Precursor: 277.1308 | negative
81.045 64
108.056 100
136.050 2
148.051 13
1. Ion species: [M-H]-
2. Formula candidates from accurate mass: C13H18N4O3 (+0.7 ppm), C11H20F2N4S (+1.4 ppm), C11H23N2O4P (-5.3 ppm), C12H22O7 (+5.5 ppm), C11H15FN8 (-8.2 ppm); 13 CHNOPSFCl formulas within 10 ppm
3. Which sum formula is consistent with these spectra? C13H18N4O3
4. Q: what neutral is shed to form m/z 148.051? C6H11NO2
5. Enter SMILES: Cc1ncc(NC(=O)CN2CCCCC(O)C2=O)cn1
6. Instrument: Bruker timsTOF Pro 2
7. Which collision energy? 60 eV
8. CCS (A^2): 187.8
